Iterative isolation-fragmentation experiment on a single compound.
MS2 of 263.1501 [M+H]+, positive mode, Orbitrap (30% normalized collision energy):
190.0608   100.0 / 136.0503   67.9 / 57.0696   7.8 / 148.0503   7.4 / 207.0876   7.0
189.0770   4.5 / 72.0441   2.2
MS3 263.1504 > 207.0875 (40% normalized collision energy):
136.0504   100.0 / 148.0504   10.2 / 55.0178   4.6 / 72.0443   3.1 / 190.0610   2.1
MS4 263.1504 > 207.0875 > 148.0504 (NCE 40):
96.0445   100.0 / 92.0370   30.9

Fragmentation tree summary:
C13H19N4O2+ -(C4H8)-> C9H11N4O2+ -(C2H5NO)-> C7H6N3O+
Question: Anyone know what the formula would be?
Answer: C13H18N4O2
Question: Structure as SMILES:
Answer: C(=O)(CCn1nc2ccccn2c1=O)NC(C)(C)C
